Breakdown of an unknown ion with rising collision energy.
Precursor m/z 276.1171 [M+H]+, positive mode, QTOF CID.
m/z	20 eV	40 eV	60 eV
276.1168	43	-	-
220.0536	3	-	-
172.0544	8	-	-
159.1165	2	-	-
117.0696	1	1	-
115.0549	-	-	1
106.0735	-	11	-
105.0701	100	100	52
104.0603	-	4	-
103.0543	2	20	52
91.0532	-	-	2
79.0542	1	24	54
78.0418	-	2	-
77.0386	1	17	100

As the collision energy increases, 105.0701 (C8H9+) gives way to 77.0386 (C6H5+) as the dominant ion.
FORMULA: C14H17N3OS
SMILES: C=C(C)CSc1n[nH]c(=O)n1CCc1ccccc1
